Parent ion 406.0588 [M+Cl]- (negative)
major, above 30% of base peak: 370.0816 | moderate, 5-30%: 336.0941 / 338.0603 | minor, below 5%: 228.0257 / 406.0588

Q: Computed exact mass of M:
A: 371.0891
Q: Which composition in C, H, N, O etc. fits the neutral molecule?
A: C14H15F6N3S
Q: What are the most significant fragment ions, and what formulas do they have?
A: 370.0816 C14H14F6N3S-
Q: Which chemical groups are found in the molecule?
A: secondary amine, aniline nitrogen, benzene ring, pyrrolidine, trifluoromethyl
Q: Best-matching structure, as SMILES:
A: FC(F)(F)c1cc(NC(=S)NCC2CCCN2)cc(C(F)(F)F)c1
Q: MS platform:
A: Orbitrap ID-X
Q: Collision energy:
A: NCE 15%
